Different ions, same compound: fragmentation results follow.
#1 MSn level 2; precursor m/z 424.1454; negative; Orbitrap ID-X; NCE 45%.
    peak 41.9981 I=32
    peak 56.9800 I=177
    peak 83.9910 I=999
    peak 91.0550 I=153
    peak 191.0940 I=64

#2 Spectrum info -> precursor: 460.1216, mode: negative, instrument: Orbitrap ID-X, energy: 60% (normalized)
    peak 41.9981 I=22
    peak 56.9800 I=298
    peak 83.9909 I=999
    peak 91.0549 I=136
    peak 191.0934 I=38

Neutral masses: 425.1527 from 424.1454 as [M-H]-, 425.1522 from 460.1216 as [M+Cl]-.
Formula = C21H23N5O3S
Fragments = from the [M-H]- precursor, 191.0940 C9H11N4O-; 91.0550 C7H7-; 83.9910 C3H2NS-; 41.9981 CNO-
Name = 4-{[1-(2-phenylethyl)-1H-1,2,3-triazol-4-yl]methyl}-1-(1,3-thiazole-5-carbonyl)piperidine-4-carboxylic acid
Smiles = O=C(c1cncs1)N1CCC(Cc2cn(CCc3ccccc3)nn2)(C(=O)O)CC1
